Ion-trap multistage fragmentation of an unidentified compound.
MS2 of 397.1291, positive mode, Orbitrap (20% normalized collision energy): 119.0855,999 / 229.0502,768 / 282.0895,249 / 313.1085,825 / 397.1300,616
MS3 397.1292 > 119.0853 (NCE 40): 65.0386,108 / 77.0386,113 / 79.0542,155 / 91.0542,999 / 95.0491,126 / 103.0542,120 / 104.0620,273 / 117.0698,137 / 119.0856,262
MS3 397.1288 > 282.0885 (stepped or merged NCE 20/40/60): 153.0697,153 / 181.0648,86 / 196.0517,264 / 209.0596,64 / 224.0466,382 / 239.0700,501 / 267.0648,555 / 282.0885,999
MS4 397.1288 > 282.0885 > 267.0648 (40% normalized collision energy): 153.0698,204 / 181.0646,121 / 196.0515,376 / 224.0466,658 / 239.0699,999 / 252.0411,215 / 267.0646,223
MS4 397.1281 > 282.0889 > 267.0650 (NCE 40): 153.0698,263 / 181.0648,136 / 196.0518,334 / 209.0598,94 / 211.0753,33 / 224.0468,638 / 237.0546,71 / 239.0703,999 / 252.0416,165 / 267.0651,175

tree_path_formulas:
C22H21O7+ -(C5H7O3)-> C17H14O4+ -(CH3)-> C16H11O4+
C22H21O7+ -(C5H7O3)-> C17H14O4+ -(CH3)-> C16H11O4+
Question: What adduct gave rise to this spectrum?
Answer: [M+H-H2O]+
Question: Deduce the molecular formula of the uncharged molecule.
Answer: C22H22O8
Question: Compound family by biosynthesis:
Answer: Shikimates and Phenylpropanoids; Lignans
Question: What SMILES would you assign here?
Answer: COc1cc(C2c3cc4c(cc3C(O)C3COC(=O)C23)OCO4)cc(OC)c1OC
